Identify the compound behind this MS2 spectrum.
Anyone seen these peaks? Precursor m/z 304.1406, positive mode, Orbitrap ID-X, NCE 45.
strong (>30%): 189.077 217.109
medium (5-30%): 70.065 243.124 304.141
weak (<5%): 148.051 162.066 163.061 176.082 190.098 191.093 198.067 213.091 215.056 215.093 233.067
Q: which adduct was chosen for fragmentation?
[M+H]+
Which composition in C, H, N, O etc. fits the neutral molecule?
C14H17N5O3
Which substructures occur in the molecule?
carboxylic acid, secondary amine, pyridine, piperazine, pyrimidine
Annotated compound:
pipemidic acid
What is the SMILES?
CCn1cc(C(=O)O)c(=O)c2cnc(N3CCNCC3)nc21
